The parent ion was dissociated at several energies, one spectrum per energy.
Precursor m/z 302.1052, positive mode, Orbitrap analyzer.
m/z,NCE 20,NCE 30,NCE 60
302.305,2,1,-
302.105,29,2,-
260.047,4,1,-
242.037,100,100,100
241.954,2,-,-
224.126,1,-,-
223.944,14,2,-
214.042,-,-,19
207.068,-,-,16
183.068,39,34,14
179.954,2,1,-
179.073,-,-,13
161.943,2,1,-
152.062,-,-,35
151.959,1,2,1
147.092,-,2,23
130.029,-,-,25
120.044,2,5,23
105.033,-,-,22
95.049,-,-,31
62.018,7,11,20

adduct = [M+H]+
fragments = 242.037 C14H9ClNO+; 214.042 C13H9ClN+; 183.068 C9H12ClN2+; 179.073 C13H9N+; 147.092 C9H11N2+; 130.029 C8H4NO+; 120.044 C7H6NO+; 105.033 C7H5O+
formula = C16H16ClN3O
smiles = CN1C(=O)c2ccccc2NC(c2ccccc2Cl)N1C
